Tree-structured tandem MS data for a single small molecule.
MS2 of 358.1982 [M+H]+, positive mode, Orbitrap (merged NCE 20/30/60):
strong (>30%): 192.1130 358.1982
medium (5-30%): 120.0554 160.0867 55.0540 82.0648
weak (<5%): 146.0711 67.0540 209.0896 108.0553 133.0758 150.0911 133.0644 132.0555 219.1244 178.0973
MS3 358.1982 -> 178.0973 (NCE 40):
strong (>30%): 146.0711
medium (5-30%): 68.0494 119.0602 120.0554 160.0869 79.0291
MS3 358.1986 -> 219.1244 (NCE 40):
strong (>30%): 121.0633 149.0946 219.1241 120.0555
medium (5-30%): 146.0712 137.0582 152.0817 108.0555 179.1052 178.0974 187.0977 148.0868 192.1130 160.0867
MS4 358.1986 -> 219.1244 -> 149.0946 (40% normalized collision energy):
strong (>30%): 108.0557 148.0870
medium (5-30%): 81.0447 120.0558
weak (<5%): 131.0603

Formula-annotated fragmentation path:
C17H24N7O2+ -(C8H12N4O)-> C9H12N3O+
C17H24N7O2+ -(C6H9N3O)-> C11H15N4O+ -(C3H4NO)-> C8H11N3+
formula: C17H23N7O2
smiles: C1C(OC)CC(CNC(=O)c2cn(CC3CC3)nn2)N1c1ccncn1
